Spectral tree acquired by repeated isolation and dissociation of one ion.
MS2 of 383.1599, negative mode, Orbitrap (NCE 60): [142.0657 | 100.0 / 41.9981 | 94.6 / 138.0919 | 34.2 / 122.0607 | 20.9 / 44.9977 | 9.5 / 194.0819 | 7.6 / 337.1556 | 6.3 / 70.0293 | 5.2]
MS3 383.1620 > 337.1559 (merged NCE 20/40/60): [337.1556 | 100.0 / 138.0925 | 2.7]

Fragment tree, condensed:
C21H23N2O5- -(CH2O2)-> C20H21N2O3-
{"adduct": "[M+HCOO]-", "formula": "C20H22N2O3", "smiles": "C1C2(C(=O)O)CCC1(C(=O)NCCc1cnc3ccccc3c1)CC2"}
